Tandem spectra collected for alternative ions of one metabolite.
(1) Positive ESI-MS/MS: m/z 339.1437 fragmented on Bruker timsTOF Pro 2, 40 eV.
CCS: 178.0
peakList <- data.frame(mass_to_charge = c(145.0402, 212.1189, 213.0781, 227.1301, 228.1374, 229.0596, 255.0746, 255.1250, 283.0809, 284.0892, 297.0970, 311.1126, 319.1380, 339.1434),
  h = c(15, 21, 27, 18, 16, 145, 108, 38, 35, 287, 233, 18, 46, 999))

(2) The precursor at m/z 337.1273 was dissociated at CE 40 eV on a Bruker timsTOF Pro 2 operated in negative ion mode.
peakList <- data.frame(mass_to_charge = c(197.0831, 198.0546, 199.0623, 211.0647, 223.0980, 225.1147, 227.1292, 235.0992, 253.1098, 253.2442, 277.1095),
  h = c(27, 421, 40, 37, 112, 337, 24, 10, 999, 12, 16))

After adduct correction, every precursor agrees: 338.1364 from 339.1437 as [M+H]+, 338.1346 from 337.1273 as [M-H]-.
{"formula": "C16H17F3N4O", "fragments": "from the [M-H]- precursor, 253.1098 C14H13N4O-, 225.1147 C13H13N4-, 223.0980 C13H11N4-, 199.0623 C10H7N4O-", "smiles": "O=C(CC(F)(F)F)Nc1cccc(-c2nnc3n2CCCCC3)c1", "name": "3,3,3-trifluoro-N-(3-{5H,6H,7H,8H,9H-[1,2,4]triazolo[4,3-a]azepin-3-yl}phenyl)propanamide"}
